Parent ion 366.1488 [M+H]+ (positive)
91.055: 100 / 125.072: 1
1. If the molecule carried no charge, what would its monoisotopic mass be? 365.1409
2. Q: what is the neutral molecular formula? C17H23N3O4S
3. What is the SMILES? CCOC(=O)C(NS(C)(=O)=O)c1c(C)nn(Cc2ccccc2)c1C
4. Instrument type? Bruker timsTOF Pro 2
5. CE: 60 eV
6. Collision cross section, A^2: 184.3
